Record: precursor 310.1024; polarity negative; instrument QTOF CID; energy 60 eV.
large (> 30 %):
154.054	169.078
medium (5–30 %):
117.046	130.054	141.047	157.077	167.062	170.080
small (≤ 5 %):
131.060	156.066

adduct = [M-H]-
formula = C17H17N3OS
smiles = c1cc(CNC(=O)Cn2c(C3CC3)nc3ccccc32)cs1
